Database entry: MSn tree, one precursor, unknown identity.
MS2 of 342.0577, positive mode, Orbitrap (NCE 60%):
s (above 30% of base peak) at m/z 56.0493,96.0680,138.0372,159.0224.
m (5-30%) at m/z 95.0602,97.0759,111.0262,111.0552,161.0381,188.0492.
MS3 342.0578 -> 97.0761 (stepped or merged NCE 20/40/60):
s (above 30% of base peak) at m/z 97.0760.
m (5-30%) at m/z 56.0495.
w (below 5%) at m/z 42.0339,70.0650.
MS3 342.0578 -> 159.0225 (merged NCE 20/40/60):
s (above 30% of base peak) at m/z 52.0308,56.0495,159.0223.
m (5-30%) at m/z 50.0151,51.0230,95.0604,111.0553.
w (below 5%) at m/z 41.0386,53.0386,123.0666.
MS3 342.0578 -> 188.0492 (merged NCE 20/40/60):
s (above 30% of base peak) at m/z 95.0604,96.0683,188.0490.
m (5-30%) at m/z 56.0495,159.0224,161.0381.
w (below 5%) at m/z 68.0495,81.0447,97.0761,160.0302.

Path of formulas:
C13H16N3O4S2+ -(C8H7NO4S2)-> C5H9N2+
C13H16N3O4S2+ -(C8H9NO2S)-> C5H7N2O2S+
C13H16N3O4S2+ -(C7H6O2S)-> C6H10N3O2S+
What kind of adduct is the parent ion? [M+H]+
Which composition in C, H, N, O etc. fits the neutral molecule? C13H15N3O4S2
Predicted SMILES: Cc1c(S(=O)(=O)N2CCc3sccc3C2C(=O)O)cnn1C
